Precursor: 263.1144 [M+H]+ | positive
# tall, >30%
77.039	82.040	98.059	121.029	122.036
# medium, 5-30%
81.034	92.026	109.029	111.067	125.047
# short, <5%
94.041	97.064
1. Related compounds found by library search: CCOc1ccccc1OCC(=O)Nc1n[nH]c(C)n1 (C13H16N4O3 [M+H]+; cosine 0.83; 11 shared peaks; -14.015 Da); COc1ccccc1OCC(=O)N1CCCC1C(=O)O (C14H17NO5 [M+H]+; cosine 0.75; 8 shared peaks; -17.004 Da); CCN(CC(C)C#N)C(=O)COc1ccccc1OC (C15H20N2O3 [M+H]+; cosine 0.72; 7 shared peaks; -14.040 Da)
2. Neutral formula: C12H14N4O3
3. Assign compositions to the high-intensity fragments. 122.036 C5H4N3O+, 121.029 C7H5O2+, 111.067 C4H7N4+, 82.040 C3H4N3+, 77.039 C6H5+
4. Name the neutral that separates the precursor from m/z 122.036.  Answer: C7H11NO2
5. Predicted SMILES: COc1ccccc1OCC(=O)Nc1n[nH]c(C)n1
6. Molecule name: 2-(2-methoxyphenoxy)-N-(5-methyl-1H-1,2,4-triazol-3-yl)acetamide
7. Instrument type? Bruker timsTOF Pro 2
8. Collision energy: 60 eV
9. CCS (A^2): 160.4
